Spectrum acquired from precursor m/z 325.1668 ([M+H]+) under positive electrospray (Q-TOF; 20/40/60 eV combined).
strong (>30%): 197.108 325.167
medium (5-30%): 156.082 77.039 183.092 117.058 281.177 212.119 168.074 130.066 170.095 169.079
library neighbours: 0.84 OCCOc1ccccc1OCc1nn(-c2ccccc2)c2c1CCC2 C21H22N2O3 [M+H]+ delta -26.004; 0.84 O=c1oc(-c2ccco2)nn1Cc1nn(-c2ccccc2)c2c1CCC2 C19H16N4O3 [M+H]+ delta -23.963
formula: C18H20N4O2
groups: benzene ring, pyrazole
smiles: n1c(CCC)oc(=O)n1Cc1nn(-c2ccccc2)c2c1CCC2
